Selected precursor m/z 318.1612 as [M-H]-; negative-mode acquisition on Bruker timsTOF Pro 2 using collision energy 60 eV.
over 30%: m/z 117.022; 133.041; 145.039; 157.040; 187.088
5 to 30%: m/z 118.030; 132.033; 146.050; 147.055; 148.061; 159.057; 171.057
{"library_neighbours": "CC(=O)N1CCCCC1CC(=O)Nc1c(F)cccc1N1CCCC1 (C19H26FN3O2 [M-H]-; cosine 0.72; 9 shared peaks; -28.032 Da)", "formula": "C17H22FN3O2", "fragments": "187.088 C11H11N2O-, 157.040 C9H5N2O-, 133.041 C7H5N2O-", "smiles": "CN1C(=O)CCCC1C(=O)Nc1c(F)cccc1N1CCCC1"}
